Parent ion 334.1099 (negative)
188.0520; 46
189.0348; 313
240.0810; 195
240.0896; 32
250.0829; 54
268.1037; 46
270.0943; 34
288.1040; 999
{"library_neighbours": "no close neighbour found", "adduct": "[M+HCOO]-", "candidate_formulas": "C16H16FNO3 (+1.0 ppm), C9H22ClFN3O2P (-1.8 ppm), C13H17F2NO4 (-3.0 ppm), C9H13F2N7O2 (+6.3 ppm), C9H21FNO6P (+9.1 ppm); 31 CHNOPSFCl formulas within 10 ppm", "formula": "C16H16FNO3", "precursor_ion": "C17H17FNO5-", "neutral_losses": "CH2O2 (formic acid from the adduct) to 288.1040", "rdbe": "9", "smiles": "O=C(c1ccc(F)c2ccccc12)N1CC(O)CC1CO", "instrument": "Bruker timsTOF Pro 2", "collision_energy": "20 eV", "ccs": "175.8"}
